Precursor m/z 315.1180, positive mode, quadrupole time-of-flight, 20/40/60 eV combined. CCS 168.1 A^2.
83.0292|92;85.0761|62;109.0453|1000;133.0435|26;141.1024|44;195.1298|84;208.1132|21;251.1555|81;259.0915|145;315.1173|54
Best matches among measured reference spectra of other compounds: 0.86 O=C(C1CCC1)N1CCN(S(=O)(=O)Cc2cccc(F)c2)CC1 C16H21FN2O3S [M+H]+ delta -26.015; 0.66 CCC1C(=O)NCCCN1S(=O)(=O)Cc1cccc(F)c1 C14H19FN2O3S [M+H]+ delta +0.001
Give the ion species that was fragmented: [M+H]+
Exact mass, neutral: 314.1100
Formula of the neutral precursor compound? C14H19FN2O3S
Top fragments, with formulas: 259.0915 C11H16FN2O2S+, 141.1024 C7H13N2O+, 109.0453 C7H6F+, 85.0761 C4H9N2+
What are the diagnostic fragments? 109.0453 = fluorobenzyl
How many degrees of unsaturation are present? 6
Moieties: amide; sulfonamide; benzene ring; piperazine; aryl fluoride
Proposed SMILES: CCC(=O)N1CCN(S(=O)(=O)Cc2cccc(F)c2)CC1
Title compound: 1-{4-[(3-fluorophenyl)methanesulfonyl]piperazin-1-yl}propan-1-one
